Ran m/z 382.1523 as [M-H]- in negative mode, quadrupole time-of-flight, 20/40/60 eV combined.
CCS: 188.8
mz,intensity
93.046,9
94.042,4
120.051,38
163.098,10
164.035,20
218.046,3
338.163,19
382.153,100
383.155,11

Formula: C19H21N5O4
Smiles: O=C(O)c1cccc(C(=O)NCCC(=O)N2CCN(c3ncccn3)CC2)c1
